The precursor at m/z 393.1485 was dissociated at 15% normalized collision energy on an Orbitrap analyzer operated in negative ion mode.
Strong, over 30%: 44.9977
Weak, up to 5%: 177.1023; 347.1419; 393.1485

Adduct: [M+HCOO]-
Formula: C18H24N2O3S
Smiles: O=C(NCCCc1ccccc1)NCC(OCCO)c1cccs1
